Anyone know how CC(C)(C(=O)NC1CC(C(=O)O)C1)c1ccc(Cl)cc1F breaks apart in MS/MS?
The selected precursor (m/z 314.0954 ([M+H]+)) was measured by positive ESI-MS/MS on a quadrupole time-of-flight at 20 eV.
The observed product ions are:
98.061 0.21 "C5H8NO+"
143.006 0.03
171.038 1.00 "C9H9ClF+"
296.086 0.42 "C15H16ClFNO2+"
314.096 0.08 "C15H18ClFNO3+"
CCS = 168.4
